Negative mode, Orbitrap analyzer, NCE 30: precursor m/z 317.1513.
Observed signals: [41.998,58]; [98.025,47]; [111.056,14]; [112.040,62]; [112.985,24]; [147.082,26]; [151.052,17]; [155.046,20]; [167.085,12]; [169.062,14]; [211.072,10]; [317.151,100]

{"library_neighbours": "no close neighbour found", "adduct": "[M-H]-", "candidate_formulas": "C12H25F3N2O2S (-1.0 ppm), C9H24ClFN6O3 (+1.0 ppm), C17H22N2O4 (+1.9 ppm), C15H24F2N2OS (+2.6 ppm), C12H23ClN6O2 (+4.6 ppm); 17 CHNOPSFCl formulas within 5 ppm", "formula": "C17H22N2O4", "fragments": "169.062 C7H9N2O3-, 155.046 C6H7N2O3-, 151.052 C7H7N2O2-, 147.082 C10H11O-, 112.040 C5H6NO2-, 111.056 C5H7N2O-, 98.025 C4H4NO2-, 41.998 CNO-", "diagnostic_ions": "41.998 = cyanate", "groups": "amide, imide, alcohol, benzene ring", "smiles": "CC(O)(CCc1ccccc1)CNC(=O)CN1C(=O)CCC1=O"}
